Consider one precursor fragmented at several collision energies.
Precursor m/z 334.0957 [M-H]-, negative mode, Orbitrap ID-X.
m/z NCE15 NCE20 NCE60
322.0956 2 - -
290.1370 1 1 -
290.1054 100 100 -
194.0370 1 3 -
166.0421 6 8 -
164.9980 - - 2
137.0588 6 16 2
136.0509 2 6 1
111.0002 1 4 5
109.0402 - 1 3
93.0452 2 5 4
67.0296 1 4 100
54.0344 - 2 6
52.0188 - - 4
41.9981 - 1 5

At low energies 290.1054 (C15H17ClN3O-) dominates the spectrum; 67.0296 (C3H3N2-) does so at high energies.
Question: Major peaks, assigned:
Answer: 290.1054 C15H17ClN3O-, 137.0588 C6H7N3O-, 67.0296 C3H3N2-
Question: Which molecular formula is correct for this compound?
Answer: C16H18ClN3O3
Question: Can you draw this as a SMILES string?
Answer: CCC(NC(=O)C(C)n1cccn1)(C(=O)O)c1ccc(Cl)cc1
